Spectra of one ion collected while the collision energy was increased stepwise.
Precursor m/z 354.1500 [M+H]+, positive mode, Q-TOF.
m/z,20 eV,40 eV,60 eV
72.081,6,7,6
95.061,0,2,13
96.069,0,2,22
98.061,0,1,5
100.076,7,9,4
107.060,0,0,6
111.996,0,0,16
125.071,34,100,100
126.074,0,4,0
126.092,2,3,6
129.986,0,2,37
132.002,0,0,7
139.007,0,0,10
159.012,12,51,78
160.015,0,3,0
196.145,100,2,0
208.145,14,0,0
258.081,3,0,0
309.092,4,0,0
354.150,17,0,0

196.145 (C10H18N3O+) dominates at low energy and 125.071 (C6H9N2O+) at high energy.
Exercise: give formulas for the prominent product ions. 208.145 C11H18N3O+; 196.145 C10H18N3O+; 159.012 C6H5ClFN2+; 129.986 C5H2ClFN+; 125.071 C6H9N2O+; 95.061 C5H7N2+
What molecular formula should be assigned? C16H21ClFN5O
Inferred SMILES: CCN1CCOC(CNc2ncc(Cl)cc2F)C1c1ccnn1C
